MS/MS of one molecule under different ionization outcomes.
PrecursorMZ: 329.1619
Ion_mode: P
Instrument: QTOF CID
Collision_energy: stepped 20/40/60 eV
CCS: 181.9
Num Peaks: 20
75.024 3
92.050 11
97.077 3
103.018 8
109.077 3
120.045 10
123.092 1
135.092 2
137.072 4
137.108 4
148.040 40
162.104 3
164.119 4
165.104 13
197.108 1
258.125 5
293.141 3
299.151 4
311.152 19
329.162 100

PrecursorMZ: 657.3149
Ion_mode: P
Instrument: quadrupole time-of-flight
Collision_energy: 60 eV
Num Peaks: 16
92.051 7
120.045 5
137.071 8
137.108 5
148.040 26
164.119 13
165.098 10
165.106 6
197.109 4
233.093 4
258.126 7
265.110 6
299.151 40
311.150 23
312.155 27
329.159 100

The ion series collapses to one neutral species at 328.1546 from 329.1619 as [M+H]+, 328.1538 from 657.3149 as [2M+H]+.
{"formula": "C17H20N4O3", "fragments": "from the [M+H]+ precursor, 311.152 C17H19N4O2+, 165.104 C9H13N2O+, 148.040 C8H6NO2+, 120.045 C7H6NO+, 92.050 C6H6N+", "smiles": "CCn1ccnc1C1OCCC1NC(=O)c1cccc(C(N)=O)c1", "name": "N1-[(2S,3S)-2-(1-ethyl-1H-imidazol-2-yl)oxolan-3-yl]benzene-1,3-dicarboxamide"}
